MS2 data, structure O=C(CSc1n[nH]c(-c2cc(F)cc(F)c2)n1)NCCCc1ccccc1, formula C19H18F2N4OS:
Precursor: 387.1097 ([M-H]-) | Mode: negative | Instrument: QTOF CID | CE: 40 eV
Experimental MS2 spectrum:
224.0100; 1000 <C9H4F2N3S-> / 182.9961; 942 / 252.0056; 910 <C10H4F2N3OS-> / 211.0024; 843 / 313.1277; 532 / 212.0097; 426 <C8H4F2N3S-> / 180.0379; 288 <C8H4F2N3-> / 226.0257; 163 <C9H6F2N3S-> / 139.0234; 125 / 195.0485; 123 / 194.0413; 123 / 196.0057; 63
Ion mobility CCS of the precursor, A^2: 189.0
